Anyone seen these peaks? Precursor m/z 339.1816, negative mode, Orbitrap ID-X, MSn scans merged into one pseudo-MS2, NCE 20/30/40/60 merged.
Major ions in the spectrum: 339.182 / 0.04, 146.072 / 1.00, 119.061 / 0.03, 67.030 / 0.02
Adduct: [M-H]-. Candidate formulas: C9H22F2N10O2 (-1.9 ppm), C19H24N4O2 (-3.1 ppm), C13H29ClN4O4 (+3.4 ppm), C10H26FN8O2P (-3.4 ppm), C11H26ClFN8O (-3.9 ppm); 19 CHNOPSFCl formulas within 5 ppm. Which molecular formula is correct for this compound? C19H24N4O2. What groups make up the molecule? urea, pyridine, imidazole. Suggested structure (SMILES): Cc1cc(NC(=O)NC2C3CCOC3C23CCCC3)cn2ccnc12.
